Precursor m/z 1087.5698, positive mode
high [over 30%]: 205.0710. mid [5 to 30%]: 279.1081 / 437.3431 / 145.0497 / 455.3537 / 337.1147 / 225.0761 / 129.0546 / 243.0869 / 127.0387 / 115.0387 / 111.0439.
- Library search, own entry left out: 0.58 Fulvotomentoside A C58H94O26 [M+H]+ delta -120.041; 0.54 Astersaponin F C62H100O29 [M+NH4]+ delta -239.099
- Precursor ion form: [M+H]+
- Formula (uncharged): C54H86O22
- Main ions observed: 455.3537 C30H47O3+, 437.3431 C30H45O2+, 337.1147 C13H21O10+, 279.1081 C11H19O8+, 225.0761 C11H13O5+, 205.0710 C8H13O6+, 145.0497 C6H9O4+, 129.0546 C6H9O3+
- Please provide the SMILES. CC(=O)OC1C(O)COC(OC2C(C)OC(OC3C(OC4C(OC5CCC6(C)C(CCC7(C)C6CC=C6C8CC(C)(C)CCC8(C(=O)O)CCC67C)C5(C)CO)OC(CO)C(O)C4O)OCC(O)C3O)C(O)C2O)C1O
- Which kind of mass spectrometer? Orbitrap ID-X
- CE: NCE 20%
